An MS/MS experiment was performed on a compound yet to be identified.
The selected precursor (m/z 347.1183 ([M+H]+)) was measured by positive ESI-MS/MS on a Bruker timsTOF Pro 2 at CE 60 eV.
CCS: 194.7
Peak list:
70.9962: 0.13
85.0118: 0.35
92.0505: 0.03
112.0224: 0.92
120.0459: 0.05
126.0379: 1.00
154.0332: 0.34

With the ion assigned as [M+H]+, the free molecule has mass 347.1183 - 1.0073 = 346.1110.
Mass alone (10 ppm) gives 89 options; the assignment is C16H18N4O3S, error +3.1 ppm, RDBE 10.
Proposed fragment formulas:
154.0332 C7H8NOS+, loss of C9H11N3O2
126.0379 C6H8NS+, loss of C10H11N3O3
120.0459 C7H6NO+, loss of C9H13N3O2S
112.0224 C5H6NS+, loss of C11H13N3O3
Structural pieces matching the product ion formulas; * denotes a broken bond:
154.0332 *C(=O)CCc1csc(C)n1
126.0379 *CCc1csc(C)n1
112.0224 *Cc1csc(C)n1
Identified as N(CC(N)=O)C(=O)c1ccc(NC(=O)CCc2csc(C)n2)cc1 (molecular formula C16H18N4O3S).
